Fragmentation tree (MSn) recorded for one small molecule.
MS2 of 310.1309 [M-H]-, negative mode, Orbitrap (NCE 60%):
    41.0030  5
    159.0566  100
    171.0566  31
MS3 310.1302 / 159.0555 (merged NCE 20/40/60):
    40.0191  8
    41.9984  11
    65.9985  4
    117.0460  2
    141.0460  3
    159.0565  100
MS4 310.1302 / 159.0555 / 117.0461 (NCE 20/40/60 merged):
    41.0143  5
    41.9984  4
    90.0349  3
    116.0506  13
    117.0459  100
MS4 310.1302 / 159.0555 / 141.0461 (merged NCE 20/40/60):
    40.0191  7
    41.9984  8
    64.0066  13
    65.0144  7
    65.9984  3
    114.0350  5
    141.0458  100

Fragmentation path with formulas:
C16H16N5O2-, minus C7H9N3O gives C9H7N2O-, minus C2H2O gives C7H5N2-
C16H16N5O2-, minus C7H9N3O gives C9H7N2O-, minus H2O gives C9H5N2-
Top-ranked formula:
C16H17N5O2
Deduced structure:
Cn1cc(NC(=O)CCCc2nc(=O)c3ccccc3[nH]2)cn1
